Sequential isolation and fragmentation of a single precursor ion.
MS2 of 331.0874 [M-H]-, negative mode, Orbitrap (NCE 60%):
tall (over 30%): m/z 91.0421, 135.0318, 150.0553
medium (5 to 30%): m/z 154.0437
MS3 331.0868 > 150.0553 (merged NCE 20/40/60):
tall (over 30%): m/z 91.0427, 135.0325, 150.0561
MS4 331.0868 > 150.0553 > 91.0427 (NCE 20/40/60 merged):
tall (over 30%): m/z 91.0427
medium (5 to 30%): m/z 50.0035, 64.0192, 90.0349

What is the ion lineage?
C15H15N4O3S- -(C7H7N3OS)-> C8H8NO2- -(C2H3O2)-> C6H5N-
1. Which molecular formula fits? C15H16N4O3S
2. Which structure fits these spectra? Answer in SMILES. COC(=O)c1ccc(NC(=O)Nc2c3c(nn2C)CSC3)cc1
3. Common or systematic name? methyl 4-{[(2-methyl-2,6-dihydro-4H-thieno[3,4-c]pyrazol-3-yl)carbamoyl]amino}benzoate
